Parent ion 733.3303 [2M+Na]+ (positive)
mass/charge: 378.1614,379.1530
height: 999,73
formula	C20H22FN3O2
instrument	Bruker timsTOF Pro 2
collision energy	20 eV
ccs	261.3
